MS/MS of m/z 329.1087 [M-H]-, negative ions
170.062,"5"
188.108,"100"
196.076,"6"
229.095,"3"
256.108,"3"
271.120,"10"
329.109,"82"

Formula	C16H18N4O2S
Smiles	C(C)N(C(=O)Nc1nnc(C)s1)C(C)c1cc2ccccc2o1
Instrument	Bruker timsTOF Pro 2
Collision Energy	20 eV
Ccs	186.7
